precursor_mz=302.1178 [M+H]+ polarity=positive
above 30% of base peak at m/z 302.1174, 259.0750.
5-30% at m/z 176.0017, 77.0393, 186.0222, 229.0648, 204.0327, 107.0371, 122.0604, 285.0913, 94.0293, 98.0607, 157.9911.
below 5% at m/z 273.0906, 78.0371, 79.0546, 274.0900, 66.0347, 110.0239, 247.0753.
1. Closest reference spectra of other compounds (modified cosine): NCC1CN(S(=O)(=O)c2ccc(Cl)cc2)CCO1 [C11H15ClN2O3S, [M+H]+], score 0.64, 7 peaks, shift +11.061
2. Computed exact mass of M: 301.1096
3. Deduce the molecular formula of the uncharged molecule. C12H19N3O4S
4. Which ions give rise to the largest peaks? 259.0750 C10H15N2O4S+, 229.0648 C9H13N2O3S+, 186.0222 C7H8NO3S+
5. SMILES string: CCOc1ccc(S(=O)(=O)N2CCOC(CN)C2)cn1
6. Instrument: Bruker timsTOF Pro 2
7. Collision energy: 20/40/60 eV combined
8. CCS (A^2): 171.9
